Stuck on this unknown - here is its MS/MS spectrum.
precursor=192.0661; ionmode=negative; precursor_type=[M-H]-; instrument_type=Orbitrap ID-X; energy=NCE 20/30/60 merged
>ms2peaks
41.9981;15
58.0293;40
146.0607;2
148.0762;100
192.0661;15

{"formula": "C10H11NO3", "groups": "carboxylic acid, amide, benzene ring", "smiles": "CC(=O)NCc1ccc(C(=O)O)cc1", "name": "4-(acetamidomethyl)benzoic acid"}
